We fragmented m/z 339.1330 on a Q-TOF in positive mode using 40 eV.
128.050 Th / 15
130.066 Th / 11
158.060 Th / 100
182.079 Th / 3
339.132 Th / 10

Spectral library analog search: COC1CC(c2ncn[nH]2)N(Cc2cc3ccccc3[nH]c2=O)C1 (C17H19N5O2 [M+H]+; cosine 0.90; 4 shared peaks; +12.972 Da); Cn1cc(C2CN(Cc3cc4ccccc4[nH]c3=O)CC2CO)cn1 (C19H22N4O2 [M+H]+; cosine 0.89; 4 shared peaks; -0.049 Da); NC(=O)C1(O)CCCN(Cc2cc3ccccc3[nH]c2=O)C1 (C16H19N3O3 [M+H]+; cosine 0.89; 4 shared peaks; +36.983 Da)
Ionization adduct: [M+H]+
Which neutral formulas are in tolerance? C14H18F4N2O3 (+1.1 ppm), C11H19F5N2O4 (-2.3 ppm), C17H17F3N2O2 (+4.5 ppm); 69 CHNOPSFCl formulas within 10 ppm
Elemental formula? C17H17F3N2O2
What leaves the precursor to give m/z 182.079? C10H7NO
Structure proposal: O=C(c1cnc2ccccc2c1)N1CCCC(O)(C(F)(F)F)CC1
